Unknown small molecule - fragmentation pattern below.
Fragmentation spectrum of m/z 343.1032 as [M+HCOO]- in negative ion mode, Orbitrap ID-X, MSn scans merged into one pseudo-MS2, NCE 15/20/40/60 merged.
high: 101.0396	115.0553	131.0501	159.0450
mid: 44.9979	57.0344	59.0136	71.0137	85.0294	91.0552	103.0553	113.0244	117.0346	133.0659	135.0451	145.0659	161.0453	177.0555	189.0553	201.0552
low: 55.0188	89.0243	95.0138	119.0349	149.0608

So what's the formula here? C14H18O7. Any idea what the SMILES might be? c1(CC(=O)OC2C(O)OC(CO)C(O)C2O)ccccc1.
